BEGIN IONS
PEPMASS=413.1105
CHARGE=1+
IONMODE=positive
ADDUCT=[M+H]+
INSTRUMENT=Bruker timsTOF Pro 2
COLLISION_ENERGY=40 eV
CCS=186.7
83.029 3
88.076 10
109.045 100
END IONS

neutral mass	412.1024
formula	C19H22ClFN2O3S
precursor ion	C19H23ClFN2O3S+
diagnostic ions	109.045 = fluorobenzyl
groups	tertiary amine; sulfonamide; benzene ring; morpholine; aryl fluoride; aryl chloride
smiles	O=S(=O)(Cc1ccc(F)cc1)NCC(c1ccccc1Cl)N1CCOCC1
